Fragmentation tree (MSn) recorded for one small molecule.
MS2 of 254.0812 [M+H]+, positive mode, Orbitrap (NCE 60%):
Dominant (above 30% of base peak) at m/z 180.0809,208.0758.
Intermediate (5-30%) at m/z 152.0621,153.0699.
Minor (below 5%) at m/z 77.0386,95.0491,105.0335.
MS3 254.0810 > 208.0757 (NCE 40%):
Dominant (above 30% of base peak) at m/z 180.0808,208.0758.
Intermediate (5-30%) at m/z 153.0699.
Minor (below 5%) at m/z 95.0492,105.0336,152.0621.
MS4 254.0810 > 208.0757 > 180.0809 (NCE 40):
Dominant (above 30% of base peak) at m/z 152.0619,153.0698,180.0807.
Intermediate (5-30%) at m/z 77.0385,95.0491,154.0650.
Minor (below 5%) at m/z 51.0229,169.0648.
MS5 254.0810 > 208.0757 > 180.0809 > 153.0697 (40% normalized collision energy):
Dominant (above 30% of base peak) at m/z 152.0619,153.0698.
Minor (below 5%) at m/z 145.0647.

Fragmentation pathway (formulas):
C15H12NO3+ -(CH2O2)-> C14H10NO+ -(CO)-> C13H10N+ -(CHN)-> C12H9+
- What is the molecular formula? C15H11NO3
- Give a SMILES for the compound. O=C(O)Cc1cccc2oc(-c3ccccc3)nc12
